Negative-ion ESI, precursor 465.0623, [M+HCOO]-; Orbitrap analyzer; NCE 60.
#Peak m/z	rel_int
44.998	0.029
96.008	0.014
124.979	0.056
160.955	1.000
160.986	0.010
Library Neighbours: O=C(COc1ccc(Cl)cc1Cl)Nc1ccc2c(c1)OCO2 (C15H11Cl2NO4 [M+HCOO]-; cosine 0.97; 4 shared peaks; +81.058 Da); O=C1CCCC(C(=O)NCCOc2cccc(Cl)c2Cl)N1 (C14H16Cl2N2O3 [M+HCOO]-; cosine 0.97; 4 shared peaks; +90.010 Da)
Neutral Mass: 420.0644
Formula: C20H18Cl2N2O4
Smiles: COC(=O)C(Cc1c[nH]c2ccccc12)NC(=O)COc1ccc(Cl)cc1Cl
